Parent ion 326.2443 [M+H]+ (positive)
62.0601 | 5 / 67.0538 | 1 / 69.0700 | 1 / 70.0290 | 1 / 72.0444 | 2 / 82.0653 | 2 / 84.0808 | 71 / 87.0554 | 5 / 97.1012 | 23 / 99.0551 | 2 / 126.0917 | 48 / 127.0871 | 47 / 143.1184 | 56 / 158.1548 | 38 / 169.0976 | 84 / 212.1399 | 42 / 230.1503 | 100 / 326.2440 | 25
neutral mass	325.2365
candidate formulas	C17H31N3O3 (+1.5 ppm), C15H33F2N3S (+2.1 ppm), C11H32N7O2P (+4.7 ppm), C17H31F4N (-6.9 ppm), C17H34ClF2N (+6.9 ppm); 13 CHNOPSFCl formulas within 10 ppm
formula	C17H31N3O3
fragments	230.1503 C10H20N3O3+; 212.1399 C10H18N3O2+; 169.0976 C8H13N2O2+; 158.1548 C9H20NO+; 143.1184 C7H15N2O+; 127.0871 C6H11N2O+; 126.0917 C7H12NO+; 84.0808 C5H10N+
smiles	CC(=O)N1CCC(NC(=O)NCCOC2CCCCC2C)CC1
instrument	Bruker timsTOF Pro 2
collision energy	stepped 20/40/60 eV
ccs	183.6
